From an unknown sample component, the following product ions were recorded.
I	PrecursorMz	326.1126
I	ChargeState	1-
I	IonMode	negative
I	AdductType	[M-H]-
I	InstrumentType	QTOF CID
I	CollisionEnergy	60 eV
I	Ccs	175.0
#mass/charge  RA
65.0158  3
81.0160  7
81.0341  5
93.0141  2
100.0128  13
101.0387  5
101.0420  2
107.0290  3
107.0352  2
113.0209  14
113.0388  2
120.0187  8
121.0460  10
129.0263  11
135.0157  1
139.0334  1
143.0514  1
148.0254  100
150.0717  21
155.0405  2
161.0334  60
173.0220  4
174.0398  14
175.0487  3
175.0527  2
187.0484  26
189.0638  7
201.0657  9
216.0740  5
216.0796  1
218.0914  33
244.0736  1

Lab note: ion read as [M-H]-, so M = 326.1126 + 1.0073 = 327.1199 Da.
Got 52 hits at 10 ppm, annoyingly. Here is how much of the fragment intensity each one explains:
C15H16F3N3O2 +1.3 ppm, 100%
C10H14FN9O3 -1.5 ppm, 99%
C12H17F4N3O3 -2.2 ppm, 98%
Fragment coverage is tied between C15H16F3N3O2 and C10H14FN9O3; the assignment is C15H16F3N3O2 (+1.3 ppm, RDBE 8).
Fragments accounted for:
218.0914 C9H11F3N3-, loss of C6H4O2
216.0740 C9H9F3N3-, loss of C6H6O2
201.0657 C9H8F3N2-, loss of C6H7NO2
189.0638 C8H8F3N2-, loss of C7H7NO2
187.0484 C8H6F3N2-, loss of C7H9NO2
161.0334 C6H4F3N2-, loss of C9H11NO2
148.0254 C5H3F3N2-, loss of C10H12NO2
129.0263 C5H3F2N2-, loss of C10H12FNO2
81.0341 C5H5O-, loss of C10H10F3N3O
Fragment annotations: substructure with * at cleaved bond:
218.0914 *N1CCCC(c2cc(C(F)(F)F)[nH]n2)C1
216.0740 *N1CCCC(c2cc(C(F)(F)F)[nH]n2)C1
201.0657 *CCCC(C*)c1cc(C(F)(F)F)[nH]n1
148.0254 *C(*)c1cc(C(F)(F)F)[nH]n1
On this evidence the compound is 1-(3-methylfuran-2-carbonyl)-3-[5-(trifluoromethyl)-1H-pyrazol-3-yl]piperidine (C15H16F3N3O2), SMILES Cc1ccoc1C(=O)N1CCCC(c2cc(C(F)(F)F)[nH]n2)C1.
